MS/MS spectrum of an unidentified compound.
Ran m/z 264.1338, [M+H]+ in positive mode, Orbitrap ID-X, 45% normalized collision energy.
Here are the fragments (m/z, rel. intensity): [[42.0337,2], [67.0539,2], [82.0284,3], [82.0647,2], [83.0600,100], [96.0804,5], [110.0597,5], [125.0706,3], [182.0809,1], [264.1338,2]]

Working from [M+H]+: M = 264.1338 - 1.0073 = 263.1265 Da.
There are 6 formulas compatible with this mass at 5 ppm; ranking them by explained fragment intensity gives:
C13H17N3O3 -1.8 ppm, 100%
C8H18ClN7O +1.5 ppm, 99%
C7H18N7O2P +2.1 ppm, 99%
C11H19F2N3S -1.0 ppm, 91%
With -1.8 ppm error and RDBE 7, C13H17N3O3 fits the fragments better than the alternatives.
Key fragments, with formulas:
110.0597 C6H8NO+, loss of C7H10N2O2
96.0804 C6H10N+, loss of C7H8N2O3
83.0600 C4H7N2+, loss of C9H11NO3
82.0284 C4H4NO+, loss of C9H14N2O2
Portions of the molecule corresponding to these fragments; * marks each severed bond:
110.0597 *CCC(=O)N(*)C1CC1
83.0600 *c1cncn1C
82.0284 *C(=O)N(*)C1CC1
Hit: rac-(2R,3R)-1-cyclopropyl-2-(1-methyl-1H-imidazol-5-yl)-6-oxopiperidine-3-carboxylic acid, C13H17N3O3, c1ncc(C2C(C(=O)O)CCC(=O)N2C2CC2)n1C
